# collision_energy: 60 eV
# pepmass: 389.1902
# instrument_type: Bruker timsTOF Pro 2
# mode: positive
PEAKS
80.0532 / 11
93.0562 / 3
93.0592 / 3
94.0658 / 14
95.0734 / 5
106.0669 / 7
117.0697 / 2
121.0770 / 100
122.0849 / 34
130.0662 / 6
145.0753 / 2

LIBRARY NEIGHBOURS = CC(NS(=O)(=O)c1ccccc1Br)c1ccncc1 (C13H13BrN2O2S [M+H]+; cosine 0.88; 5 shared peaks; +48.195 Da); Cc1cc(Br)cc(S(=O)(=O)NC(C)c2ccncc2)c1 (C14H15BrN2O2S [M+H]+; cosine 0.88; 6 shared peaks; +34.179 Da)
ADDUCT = [M+H]+
FORMULA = C21H28N2O3S
FRAGMENTS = 130.0662 C9H8N+; 122.0849 C7H10N2+; 121.0770 C7H9N2+
SMILES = CCCC(=O)Nc1cccc(NS(=O)(=O)c2ccc(CC(C)C)cc2)c1C
